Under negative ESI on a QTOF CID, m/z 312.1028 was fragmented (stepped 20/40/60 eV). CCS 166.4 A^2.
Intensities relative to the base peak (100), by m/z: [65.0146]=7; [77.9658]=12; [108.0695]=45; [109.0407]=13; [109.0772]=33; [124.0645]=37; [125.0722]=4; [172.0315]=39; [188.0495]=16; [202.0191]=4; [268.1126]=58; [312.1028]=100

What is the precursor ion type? [M-H]-. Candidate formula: C13H19N3O4S. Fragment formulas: 268.1126 C12H18N3O2S-; 172.0315 C6H8N2O2S-; 108.0695 C6H8N2-. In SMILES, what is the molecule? CC(C)c1nc(S(=O)(=O)N2CC3(C)CC2(C(=O)O)C3)c[nH]1. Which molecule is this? 4-methyl-2-{[2-(propan-2-yl)-1H-imidazol-4-yl]sulfonyl}-2-azabicyclo[2.1.1]hexane-1-carboxylic acid.
